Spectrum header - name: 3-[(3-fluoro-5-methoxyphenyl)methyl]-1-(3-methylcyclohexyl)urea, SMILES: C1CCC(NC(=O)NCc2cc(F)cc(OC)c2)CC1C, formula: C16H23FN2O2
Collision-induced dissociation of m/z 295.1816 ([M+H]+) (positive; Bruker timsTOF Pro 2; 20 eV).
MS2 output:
over 30%	139.0559 [C8H8FO+] / 295.1820 [C16H24FN2O2+]
5 to 30%	97.1016 [C7H13+] / 114.1282 [C7H16N+] / 156.0823 [C8H11FNO+] / 199.0883 [C9H12FN2O2+]
CCS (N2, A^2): 174.0
